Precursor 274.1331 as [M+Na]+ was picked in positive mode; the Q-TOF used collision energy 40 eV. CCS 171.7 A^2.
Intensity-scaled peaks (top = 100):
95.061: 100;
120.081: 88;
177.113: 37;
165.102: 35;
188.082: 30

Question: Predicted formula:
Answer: C13H18FN3O
Question: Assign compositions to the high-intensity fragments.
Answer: 188.082 C10H10N3O+, 120.081 C8H10N+, 95.061 C5H7N2+
Question: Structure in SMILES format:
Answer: CC1CCCCN(C(=O)Nc2ccc(F)nc2)C1
